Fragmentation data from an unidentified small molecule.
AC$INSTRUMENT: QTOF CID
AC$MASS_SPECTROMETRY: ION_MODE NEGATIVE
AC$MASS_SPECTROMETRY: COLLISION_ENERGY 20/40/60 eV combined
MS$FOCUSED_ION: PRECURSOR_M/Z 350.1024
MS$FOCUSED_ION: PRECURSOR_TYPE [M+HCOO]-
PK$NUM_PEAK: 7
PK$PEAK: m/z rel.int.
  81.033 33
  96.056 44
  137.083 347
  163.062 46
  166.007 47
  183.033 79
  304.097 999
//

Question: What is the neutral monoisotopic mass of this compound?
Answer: 305.1043
Question: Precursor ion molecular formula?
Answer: C15H17ClN5O3-
Question: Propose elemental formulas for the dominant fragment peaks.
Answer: 304.097 C14H15ClN5O-; 183.033 C8H8ClN2O-; 166.007 C8H5ClNO-; 163.062 C7H7N4O-; 137.083 C6H9N4-
Question: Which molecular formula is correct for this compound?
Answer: C14H16ClN5O
Question: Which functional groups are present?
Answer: urea, benzene ring, aryl chloride
Question: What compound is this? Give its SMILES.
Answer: O=C(NCc1cccc(Cl)c1)NC1CCc2ncnn2C1
